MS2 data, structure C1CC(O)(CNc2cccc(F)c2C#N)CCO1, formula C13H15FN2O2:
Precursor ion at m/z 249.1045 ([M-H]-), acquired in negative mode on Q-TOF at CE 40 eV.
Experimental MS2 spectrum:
{(100.019 3%),(113.014 3%),(114.022 5%),(115.030 9%),(120.025 100%),(135.035 62%),(149.052 5%)}
CCS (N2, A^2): 165.5
